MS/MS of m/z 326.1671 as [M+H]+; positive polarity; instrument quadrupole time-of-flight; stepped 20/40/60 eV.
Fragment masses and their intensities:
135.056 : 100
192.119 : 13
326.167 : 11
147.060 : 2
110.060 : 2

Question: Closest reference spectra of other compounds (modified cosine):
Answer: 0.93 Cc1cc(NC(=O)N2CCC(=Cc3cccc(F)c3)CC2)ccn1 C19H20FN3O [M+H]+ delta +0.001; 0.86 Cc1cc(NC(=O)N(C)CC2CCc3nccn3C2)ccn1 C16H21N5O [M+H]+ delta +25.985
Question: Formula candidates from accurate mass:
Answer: C11H22ClF2N7 (+1.5 ppm), C19H20FN3O (+2.4 ppm), C12H28N3O3PS (+2.8 ppm), C9H21F2N9S (-3.2 ppm); 30 CHNOPSFCl formulas within 10 ppm
Question: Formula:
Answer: C19H20FN3O
Question: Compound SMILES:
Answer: Cc1cc(NC(=O)N2CCC(=Cc3ccccc3F)CC2)ccn1
